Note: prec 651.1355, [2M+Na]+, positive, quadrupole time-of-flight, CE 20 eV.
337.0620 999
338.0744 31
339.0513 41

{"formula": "C16H14N2O3S"}
